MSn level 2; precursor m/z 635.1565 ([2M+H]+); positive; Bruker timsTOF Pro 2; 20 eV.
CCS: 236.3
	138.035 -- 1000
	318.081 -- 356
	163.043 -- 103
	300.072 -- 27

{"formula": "C13H16FNO5S", "smiles": "O=C(O)c1ccc(F)c(NS(=O)(=O)CC2CCCCO2)c1"}
